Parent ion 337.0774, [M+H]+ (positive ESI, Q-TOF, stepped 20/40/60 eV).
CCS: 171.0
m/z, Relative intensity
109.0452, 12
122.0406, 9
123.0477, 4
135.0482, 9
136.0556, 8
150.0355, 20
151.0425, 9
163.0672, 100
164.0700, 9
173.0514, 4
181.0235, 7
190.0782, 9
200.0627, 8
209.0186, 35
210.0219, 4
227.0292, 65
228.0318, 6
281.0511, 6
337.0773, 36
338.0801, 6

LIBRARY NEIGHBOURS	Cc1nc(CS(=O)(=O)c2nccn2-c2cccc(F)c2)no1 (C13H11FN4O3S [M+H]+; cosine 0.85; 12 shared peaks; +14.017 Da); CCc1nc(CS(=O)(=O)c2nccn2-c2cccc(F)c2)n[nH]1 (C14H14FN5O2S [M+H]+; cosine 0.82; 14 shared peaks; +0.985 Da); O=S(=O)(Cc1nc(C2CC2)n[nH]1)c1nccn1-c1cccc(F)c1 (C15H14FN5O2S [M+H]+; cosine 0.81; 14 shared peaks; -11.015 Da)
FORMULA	C14H13FN4O3S
DIAGNOSTIC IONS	109.0452 = fluorobenzyl
GROUPS	sulfone; benzene ring; imidazole; aryl fluoride
NAME	5-ethyl-3-({[1-(3-fluorophenyl)-1H-imidazol-2-yl]sulfonyl}methyl)-1,2,4-oxadiazole
SMILES	CCc1nc(CS(=O)(=O)c2nccn2-c2cccc(F)c2)no1
